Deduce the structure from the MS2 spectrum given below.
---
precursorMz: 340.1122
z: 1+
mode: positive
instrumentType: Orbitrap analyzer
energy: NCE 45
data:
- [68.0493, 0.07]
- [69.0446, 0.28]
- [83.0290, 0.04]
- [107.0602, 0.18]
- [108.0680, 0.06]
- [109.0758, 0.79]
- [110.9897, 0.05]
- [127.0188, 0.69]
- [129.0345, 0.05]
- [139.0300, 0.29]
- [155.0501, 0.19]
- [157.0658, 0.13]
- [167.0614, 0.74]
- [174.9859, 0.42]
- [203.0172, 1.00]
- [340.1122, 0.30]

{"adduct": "[M+H]+", "neutral_mass": "339.1053", "fragments": "203.0172 C8H8FO3S+, 174.9859 C6H4FO3S+, 109.0758 C6H9N2+, 107.0602 C6H7N2+, 69.0446 C3H5N2+", "formula": "C15H18FN3O3S", "smiles": "CCOc1ccc(S(=O)(=O)N2CC(Cn3ccnc3)C2)cc1F"}
